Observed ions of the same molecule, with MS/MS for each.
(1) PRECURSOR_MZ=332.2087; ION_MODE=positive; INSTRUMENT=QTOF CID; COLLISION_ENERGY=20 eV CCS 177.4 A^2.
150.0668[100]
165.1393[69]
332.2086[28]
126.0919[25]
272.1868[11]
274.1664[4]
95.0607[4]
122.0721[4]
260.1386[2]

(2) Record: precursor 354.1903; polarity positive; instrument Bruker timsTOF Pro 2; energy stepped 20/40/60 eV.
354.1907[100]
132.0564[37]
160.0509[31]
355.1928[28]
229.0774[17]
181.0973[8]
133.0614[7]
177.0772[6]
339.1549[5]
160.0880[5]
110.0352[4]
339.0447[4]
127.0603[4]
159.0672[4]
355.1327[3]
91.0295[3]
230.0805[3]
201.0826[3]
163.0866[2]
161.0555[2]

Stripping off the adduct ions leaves 331.2014 from 332.2087 as [M+H]+; 331.2011 from 354.1903 as [M+Na]+.
Formula	C17H25N5O2
Fragments	from the [M+H]+ precursor, 274.1664 C14H20N5O+; 272.1868 C15H22N5+; 165.1393 C10H17N2+; 150.0668 C7H8N3O+; 126.0919 C7H12NO+
Smiles	CC(=O)N(CC1CCCN1C(=O)c1cnc(N(C)C)cn1)C1CC1
Name	N-cyclopropyl-N-({1-[5-(dimethylamino)pyrazine-2-carbonyl]pyrrolidin-2-yl}methyl)acetamide
